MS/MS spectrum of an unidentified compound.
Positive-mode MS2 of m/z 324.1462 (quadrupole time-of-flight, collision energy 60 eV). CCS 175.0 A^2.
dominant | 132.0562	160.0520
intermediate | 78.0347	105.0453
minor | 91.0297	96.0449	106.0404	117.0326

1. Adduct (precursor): [M+H]+
2. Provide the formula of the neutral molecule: C17H17N5O2
3. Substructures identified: amide, pyridine, pyrrolidine, pyrazole
4. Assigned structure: c1(C(=O)N2CCC(Oc3ccccn3)C2)cnc2c(cnn2C)c1
